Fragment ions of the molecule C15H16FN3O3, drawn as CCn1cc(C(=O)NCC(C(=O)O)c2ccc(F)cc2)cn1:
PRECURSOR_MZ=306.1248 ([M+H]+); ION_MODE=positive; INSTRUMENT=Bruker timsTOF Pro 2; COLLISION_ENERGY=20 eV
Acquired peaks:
mz <- c(95.0248, 123.0563, 141.0662, 152.0822, 260.1198, 288.1137, 306.1268)
rel <- c(4, 100, 9, 3, 4, 6, 3)
Collision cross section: 169.8
